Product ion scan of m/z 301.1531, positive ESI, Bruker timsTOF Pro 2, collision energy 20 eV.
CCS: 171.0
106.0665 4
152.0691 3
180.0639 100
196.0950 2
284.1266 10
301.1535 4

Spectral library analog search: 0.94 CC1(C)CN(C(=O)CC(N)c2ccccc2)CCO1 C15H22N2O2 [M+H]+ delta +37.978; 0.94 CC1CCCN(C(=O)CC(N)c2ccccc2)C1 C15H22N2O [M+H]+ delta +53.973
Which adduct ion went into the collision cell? [M+H]+
Formula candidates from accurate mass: C10H25FN4OS2 (+1.5 ppm), C15H19F3N2O (+2.9 ppm), C8H16F4N8 (+8.1 ppm), C11H26Cl2N4O (-8.5 ppm), C10H22F2N4O2S (+8.9 ppm); 30 CHNOPSFCl formulas within 10 ppm
Determine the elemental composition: C15H19F3N2O
Annotate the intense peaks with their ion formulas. 284.1266 C15H17F3NO+, 180.0639 C7H9F3NO+, 152.0691 C6H9F3N+
Annotated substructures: amide, primary amine, benzene ring, piperidine, trifluoromethyl
Structure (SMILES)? NC(CC(=O)N1CCC(C(F)(F)F)CC1)c1ccccc1
